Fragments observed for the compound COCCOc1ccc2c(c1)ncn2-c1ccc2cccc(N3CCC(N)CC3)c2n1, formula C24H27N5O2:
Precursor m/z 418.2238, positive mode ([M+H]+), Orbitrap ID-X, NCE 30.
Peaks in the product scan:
TALL [over 30%]: 347.1501	401.1974 | MEDIUM [5 to 30%]: 418.2238 | SHORT [up to 5%]: 360.1586
